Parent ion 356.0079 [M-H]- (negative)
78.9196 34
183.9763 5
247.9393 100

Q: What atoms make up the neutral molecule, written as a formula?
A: C13H16BrN3O2S
Q: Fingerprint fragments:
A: 78.9196 = bromide
Q: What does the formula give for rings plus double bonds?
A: 7
Q: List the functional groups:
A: sulfonamide; benzene ring; pyrazole; aryl bromide
Q: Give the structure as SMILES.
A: Cc1cc(Br)cc(S(=O)(=O)NCc2cnn(C)c2C)c1
Q: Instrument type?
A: Bruker timsTOF Pro 2
Q: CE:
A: 40 eV
Q: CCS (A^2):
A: 171.3
